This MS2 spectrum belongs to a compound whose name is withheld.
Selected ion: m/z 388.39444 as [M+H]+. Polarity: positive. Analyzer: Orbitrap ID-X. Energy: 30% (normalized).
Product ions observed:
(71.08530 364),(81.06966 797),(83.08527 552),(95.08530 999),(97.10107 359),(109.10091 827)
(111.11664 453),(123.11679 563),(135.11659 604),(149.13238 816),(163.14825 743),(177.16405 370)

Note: [M+H]+ assumed; M = 388.39444 - 1.0073 = 387.3872 Da.
2 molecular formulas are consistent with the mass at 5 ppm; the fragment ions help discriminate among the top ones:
C24H50FNO -1.2 ppm, 5%
C27H49N +1.7 ppm, 100%
The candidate C27H49N wins on explained fragment intensity; error +1.7 ppm, RDBE 4.
Annotated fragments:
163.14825 C12H19+, loss of C15H31N
149.13238 C11H17+, loss of C16H33N
109.10091 C8H13+, loss of C19H37N
95.08530 C7H11+, loss of C20H39N
81.06966 C6H9+, loss of C21H41N
The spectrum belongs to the C27H49N compound CC(C)CCCC(C)C1CCC2C3CCC4CC(N)CCC4(C)C3CCC12C.
